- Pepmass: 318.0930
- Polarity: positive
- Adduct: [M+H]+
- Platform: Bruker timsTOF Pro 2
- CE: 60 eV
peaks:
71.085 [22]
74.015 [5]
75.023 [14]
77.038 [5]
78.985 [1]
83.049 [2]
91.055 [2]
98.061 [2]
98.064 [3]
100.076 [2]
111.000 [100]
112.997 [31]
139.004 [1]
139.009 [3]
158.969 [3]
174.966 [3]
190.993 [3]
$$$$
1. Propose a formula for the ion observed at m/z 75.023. C6H3+
2. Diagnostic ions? 77.038 = phenyl
3. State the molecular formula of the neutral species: C14H20ClNO3S
4. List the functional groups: amide, benzene ring, aryl chloride
5. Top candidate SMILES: CCC(CC)C(=O)NCCS(=O)(=O)c1ccc(Cl)cc1
6. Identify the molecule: N-[2-(4-chlorobenzenesulfonyl)ethyl]-2-ethylbutanamide
